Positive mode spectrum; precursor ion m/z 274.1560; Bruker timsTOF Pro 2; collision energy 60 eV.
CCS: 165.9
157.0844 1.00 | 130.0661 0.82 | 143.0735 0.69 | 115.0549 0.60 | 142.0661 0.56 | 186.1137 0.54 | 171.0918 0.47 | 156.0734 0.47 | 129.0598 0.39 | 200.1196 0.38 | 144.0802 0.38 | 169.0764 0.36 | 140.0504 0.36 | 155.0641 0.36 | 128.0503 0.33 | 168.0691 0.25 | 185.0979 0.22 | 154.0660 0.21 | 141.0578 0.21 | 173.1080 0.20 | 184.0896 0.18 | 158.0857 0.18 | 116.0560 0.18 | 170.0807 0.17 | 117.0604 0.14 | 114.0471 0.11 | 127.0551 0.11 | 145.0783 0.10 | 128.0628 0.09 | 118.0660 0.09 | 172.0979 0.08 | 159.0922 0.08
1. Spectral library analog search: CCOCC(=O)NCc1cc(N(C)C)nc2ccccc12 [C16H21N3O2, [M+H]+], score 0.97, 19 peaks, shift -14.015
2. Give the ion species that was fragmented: [M+H]+
3. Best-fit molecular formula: C15H19N3O2
4. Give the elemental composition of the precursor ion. C15H20N3O2+
5. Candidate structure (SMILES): COCC(=O)NCc1cc(N(C)C)nc2ccccc12
